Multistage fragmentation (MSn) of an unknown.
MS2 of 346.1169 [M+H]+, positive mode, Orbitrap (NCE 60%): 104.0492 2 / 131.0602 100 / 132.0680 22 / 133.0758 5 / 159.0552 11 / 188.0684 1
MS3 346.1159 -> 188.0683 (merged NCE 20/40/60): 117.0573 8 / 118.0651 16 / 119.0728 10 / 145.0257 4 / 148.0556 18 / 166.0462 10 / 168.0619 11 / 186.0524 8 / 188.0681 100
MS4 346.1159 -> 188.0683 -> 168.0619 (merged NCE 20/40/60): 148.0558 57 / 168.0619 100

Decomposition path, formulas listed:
C18H15F3N3O+ -(C9H6N2O)-> C9H9F3N+ -(FH)-> C9H8F2N+
What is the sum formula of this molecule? C18H14F3N3O
Putative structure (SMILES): O=C(Cc1c[nH]c2ncccc12)N1CCc2c1cccc2C(F)(F)F
